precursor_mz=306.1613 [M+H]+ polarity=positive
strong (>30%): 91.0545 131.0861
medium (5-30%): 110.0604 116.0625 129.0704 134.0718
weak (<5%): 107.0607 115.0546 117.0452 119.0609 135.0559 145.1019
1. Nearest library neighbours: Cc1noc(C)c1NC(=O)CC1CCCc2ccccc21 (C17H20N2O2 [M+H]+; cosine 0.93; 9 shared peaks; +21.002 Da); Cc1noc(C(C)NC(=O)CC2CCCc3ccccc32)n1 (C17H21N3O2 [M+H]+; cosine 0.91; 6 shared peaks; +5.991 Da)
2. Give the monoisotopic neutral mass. 305.1528
3. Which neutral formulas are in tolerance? C7H22F2N7O2P (-0.1 ppm), C13H24ClF4N (+2.2 ppm), C13H21F2N3O3 (-3.5 ppm), C19H19N3O (+4.0 ppm); 12 CHNOPSFCl formulas within 5 ppm
4. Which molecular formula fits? C19H19N3O
5. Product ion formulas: 134.0718 C7H8N3+; 131.0861 C10H11+; 91.0545 C7H7+
6. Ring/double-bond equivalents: 12
7. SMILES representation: Cc1cccnc1-c1noc(CC2CCCc3ccccc32)n1
8. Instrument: Orbitrap ID-X
9. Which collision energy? 60% (normalized)
